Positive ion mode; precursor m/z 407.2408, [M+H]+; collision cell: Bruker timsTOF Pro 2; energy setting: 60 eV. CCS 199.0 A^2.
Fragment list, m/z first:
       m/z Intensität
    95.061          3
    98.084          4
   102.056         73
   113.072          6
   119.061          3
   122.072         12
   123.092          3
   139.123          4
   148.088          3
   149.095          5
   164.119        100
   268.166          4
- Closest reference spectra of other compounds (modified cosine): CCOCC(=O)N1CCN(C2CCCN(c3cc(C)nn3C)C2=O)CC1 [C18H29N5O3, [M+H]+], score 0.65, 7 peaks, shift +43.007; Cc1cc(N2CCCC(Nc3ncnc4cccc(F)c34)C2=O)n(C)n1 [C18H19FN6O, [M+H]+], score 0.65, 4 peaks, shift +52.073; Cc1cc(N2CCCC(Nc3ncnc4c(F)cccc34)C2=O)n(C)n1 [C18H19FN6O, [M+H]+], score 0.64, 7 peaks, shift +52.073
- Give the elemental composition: C19H30N6O4
- Top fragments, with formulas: 268.166 C13H22N3O3+; 164.119 C9H14N3+; 122.072 C6H8N3+; 113.072 C5H9N2O+; 102.056 C4H8NO2+
- Compound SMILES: COC(=O)N(C)CC(=O)N1CCN(C2CCCN(c3cc(C)nn3C)C2=O)CC1
